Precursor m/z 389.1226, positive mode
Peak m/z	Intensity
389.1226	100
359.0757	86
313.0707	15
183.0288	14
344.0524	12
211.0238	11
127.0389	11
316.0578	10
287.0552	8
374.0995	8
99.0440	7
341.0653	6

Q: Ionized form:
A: [M+H]+
Q: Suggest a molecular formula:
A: C20H20O8
Q: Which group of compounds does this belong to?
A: Flavonoids
Q: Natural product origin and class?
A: Shikimates and Phenylpropanoids > Flavonoids
Q: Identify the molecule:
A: 3'-Demethylnobiletin
Q: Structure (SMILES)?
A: COc1ccc(-c2cc(=O)c3c(OC)c(OC)c(OC)c(OC)c3o2)cc1O
Q: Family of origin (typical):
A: Rutaceae
Q: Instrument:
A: Orbitrap ID-X, MSn scans merged into one pseudo-MS2
Q: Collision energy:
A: stepped or merged NCE 20/40/45/60
